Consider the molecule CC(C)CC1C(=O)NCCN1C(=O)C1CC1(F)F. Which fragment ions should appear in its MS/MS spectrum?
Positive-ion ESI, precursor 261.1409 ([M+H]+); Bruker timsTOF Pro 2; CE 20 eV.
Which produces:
strong (>30%): 148.0577 [C6H8F2NO+] 233.1470 [C11H19F2N2O+]
medium (5-30%): 86.0970 [C5H12N+] 261.1413 [C12H19F2N2O2+]
weak (<5%): 105.0157 [C4H3F2O+] 216.1200 [C11H16F2NO+]
